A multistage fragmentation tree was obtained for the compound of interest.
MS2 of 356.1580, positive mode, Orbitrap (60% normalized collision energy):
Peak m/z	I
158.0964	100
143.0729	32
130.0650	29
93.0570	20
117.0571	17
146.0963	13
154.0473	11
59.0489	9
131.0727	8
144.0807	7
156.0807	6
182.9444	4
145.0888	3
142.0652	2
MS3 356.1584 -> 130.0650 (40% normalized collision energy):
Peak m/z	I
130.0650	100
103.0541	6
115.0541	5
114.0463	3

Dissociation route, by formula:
C17H21F3N3O2+ -(C8H13F3N2O2)-> C9H8N+
ADDUCT	[M+H-H2O]+
FORMULA	C17H22F3N3O3
SMILES	CC(C)(NC(=O)C(F)(F)F)C(=O)N1CCC(O)(Cc2ccccn2)CC1
